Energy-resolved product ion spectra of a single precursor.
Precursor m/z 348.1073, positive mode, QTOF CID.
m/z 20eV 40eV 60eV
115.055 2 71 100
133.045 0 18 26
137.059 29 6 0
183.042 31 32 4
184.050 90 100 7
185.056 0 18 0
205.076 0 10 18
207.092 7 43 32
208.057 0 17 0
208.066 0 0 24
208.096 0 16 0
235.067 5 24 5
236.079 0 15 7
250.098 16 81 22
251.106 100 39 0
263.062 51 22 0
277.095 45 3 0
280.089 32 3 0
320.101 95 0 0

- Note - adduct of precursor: [M+H]+
- For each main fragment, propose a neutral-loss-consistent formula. 208.057 C11H8F2NO+; 183.042 C10H6F3+; 115.055 C9H7+
- Formula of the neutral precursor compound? C16H12F3N5O
- Give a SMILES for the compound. O=C(NC1(C(F)(F)F)CCc2ccccc21)c1ccn2nnnc2c1
